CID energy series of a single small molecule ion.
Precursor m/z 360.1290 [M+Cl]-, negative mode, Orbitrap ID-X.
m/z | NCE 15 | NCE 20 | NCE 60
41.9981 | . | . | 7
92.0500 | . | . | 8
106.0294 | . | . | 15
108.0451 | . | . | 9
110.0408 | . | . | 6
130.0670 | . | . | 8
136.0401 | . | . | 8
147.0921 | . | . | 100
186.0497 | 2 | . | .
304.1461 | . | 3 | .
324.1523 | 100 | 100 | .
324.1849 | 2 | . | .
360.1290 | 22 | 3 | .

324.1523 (C16H20F2N3O2-) dominates at low energy and 147.0921 (C9H11N2-) at high energy.
Fragment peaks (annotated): 324.1523 C16H20F2N3O2-, 147.0921 C9H11N2-
Neutral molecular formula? C16H21F2N3O2
Structure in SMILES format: O=C(Nc1cnc2c(c1)CCCC2)N1CCC(F)(F)C(CO)C1
